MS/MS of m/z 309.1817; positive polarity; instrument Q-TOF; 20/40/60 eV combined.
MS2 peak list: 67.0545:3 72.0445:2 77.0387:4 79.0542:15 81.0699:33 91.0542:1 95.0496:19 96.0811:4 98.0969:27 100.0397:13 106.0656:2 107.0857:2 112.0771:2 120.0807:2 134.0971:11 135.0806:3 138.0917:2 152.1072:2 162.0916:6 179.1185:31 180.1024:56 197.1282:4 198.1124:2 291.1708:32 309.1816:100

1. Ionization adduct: [M+H]+
2. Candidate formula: C16H24N2O4
3. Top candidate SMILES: CC(C)(C)c1cnc(CCC(=O)NC2CCCC2C(=O)O)o1
